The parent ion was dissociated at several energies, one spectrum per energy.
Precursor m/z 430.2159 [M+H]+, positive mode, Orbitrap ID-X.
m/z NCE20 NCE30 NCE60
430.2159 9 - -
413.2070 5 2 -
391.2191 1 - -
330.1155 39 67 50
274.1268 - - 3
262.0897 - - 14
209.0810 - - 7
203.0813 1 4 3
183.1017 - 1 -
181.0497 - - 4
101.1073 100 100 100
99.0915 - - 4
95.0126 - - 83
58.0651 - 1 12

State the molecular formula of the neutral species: C23H31N3O3S. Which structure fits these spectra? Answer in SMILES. CN1CCN(C(=O)c2c(NC(=O)c3ccco3)sc3c2CCC(C(C)(C)C)C3)CC1.
